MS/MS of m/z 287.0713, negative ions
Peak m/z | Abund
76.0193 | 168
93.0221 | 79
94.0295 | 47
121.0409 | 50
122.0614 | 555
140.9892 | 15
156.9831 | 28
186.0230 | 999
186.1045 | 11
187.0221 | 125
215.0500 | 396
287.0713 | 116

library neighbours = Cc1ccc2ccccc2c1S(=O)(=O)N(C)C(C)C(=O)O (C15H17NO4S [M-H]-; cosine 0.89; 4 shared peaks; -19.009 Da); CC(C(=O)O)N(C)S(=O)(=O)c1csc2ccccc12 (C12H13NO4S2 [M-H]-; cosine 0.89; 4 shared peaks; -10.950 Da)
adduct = [M-H]-
candidate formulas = C11H13F5O3 (+0.3 ppm), C9H10F2N6O3 (+1.2 ppm), C11H16N2O5S (+2.0 ppm), C10H19Cl2FN2O2 (-7.6 ppm), C13H14F2O5 (-8.2 ppm); 53 CHNOPSFCl formulas within 10 ppm
formula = C11H16N2O5S
fragments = 215.0500 C8H11N2O3S-; 186.0230 C7H8NO3S-; 122.0614 C7H8NO-; 94.0295 C5H4NO-; 93.0221 C5H3NO-; 76.0193 C5H2N-
groups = carboxylic acid, sulfonamide, pyridine
name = 2-(N-methyl-6-ethoxypyridine-3-sulfonamido)propanoic acid
smiles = CCOc1ccc(S(=O)(=O)N(C)C(C)C(=O)O)cn1
instrument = Bruker timsTOF Pro 2
collision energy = stepped 20/40/60 eV
ccs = 166.7
